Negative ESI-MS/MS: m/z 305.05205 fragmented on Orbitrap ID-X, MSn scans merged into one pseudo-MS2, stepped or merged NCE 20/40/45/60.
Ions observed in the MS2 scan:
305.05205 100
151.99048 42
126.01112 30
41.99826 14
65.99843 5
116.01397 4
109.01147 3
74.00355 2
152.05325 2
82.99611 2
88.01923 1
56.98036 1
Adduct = [M-H]-
Formula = C15H15ClN2OS
Smiles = O=C(Nc1cccc(Cl)c1)N1CCC(c2ccsc2)C1
